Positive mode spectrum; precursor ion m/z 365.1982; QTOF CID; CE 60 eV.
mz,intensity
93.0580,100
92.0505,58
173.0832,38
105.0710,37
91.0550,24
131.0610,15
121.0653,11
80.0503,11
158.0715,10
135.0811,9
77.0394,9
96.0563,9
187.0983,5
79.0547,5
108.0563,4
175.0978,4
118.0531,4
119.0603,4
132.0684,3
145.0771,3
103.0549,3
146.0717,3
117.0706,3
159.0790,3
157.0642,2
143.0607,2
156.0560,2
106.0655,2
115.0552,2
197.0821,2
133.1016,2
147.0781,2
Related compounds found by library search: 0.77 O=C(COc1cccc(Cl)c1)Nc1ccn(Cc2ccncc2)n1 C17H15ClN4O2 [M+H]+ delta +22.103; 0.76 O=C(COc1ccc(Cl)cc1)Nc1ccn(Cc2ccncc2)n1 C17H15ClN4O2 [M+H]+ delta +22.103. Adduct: [M+H]+. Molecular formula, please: C21H24N4O2. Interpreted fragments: 173.0832 C9H9N4+; 105.0710 C8H9+; 93.0580 C6H7N+; 92.0505 C6H6N+; 91.0550 C7H7+. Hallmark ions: 91.0550 = benzyl/tropylium; 77.0394 = phenyl. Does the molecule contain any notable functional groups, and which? amide, benzene ring, pyridine, pyrazole. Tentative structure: Cc1cc(OCC(=O)Nc2ccn(Cc3ccncc3)n2)ccc1C(C)C.
